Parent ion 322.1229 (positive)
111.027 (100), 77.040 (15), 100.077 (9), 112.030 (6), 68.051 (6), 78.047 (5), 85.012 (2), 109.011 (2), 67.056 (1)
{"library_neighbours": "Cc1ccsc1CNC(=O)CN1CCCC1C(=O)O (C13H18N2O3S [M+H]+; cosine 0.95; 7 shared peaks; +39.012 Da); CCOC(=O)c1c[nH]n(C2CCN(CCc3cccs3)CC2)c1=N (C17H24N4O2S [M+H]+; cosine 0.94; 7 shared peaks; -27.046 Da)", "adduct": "[M+H]+", "formula": "C15H19N3O3S", "precursor_ion": "C15H20N3O3S+", "fragments": "111.027 C6H7S+, 100.077 C5H10NO+, 68.051 C4H6N+", "smiles": "C1C(OC)CC(c2nc(C)no2)N1C(=O)C(C)c1ccsc1", "instrument": "Bruker timsTOF Pro 2", "collision_energy": "60 eV"}
